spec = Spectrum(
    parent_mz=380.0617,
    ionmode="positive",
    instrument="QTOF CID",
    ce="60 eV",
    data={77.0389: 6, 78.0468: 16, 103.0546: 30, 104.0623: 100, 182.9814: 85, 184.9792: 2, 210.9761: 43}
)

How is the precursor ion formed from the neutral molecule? [M+H]+. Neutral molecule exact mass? 379.0532. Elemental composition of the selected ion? C16H19BrN3O3+. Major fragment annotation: 210.9761 C9H8BrO+, 182.9814 C8H8Br+, 104.0623 C8H8+. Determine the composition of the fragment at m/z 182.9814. C8H8Br+. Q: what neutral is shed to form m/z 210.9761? C7H11N3O2. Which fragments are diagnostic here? 77.0389 = phenyl. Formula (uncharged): C16H18BrN3O3. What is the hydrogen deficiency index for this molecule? 9. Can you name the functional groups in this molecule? amide, alcohol, benzene ring, pyrrolidine, aryl bromide. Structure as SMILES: C1C(O)CN(C(=O)c2cc(C)cc(C)c2Br)C1c1nc(C)no1.
